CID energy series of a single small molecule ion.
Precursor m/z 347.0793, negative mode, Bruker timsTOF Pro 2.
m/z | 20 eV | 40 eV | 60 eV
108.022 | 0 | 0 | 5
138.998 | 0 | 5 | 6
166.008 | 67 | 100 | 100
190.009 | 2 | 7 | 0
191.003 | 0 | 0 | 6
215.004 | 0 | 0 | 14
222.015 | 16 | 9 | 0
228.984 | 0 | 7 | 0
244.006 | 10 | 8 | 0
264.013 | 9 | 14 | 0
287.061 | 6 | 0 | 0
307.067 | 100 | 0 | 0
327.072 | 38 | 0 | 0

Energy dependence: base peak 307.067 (C13H12FN4O2S-) at low CE -> 166.008 (C6H4N3OS-) at high CE.
Ion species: [M-H]-
Which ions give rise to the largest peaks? 327.072 C13H13F2N4O2S-, 307.067 C13H12FN4O2S-, 215.004 C9H3N4OS-, 166.008 C6H4N3OS-
Give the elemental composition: C13H15F3N4O2S
SMILES: c12c(C)nsc1ncn(CC(=O)N(CC(F)(F)F)C(C)C)c2=O
